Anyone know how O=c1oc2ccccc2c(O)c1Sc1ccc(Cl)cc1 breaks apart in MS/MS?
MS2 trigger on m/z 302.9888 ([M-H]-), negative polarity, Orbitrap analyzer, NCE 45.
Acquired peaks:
```text
142.9722:374
147.9982:35
149.0060:999
154.9722:25
163.9931:110
182.9669:963
191.9879:433
223.0215:52
243.0210:70
257.9904:40
258.9982:422
302.9881:670
```
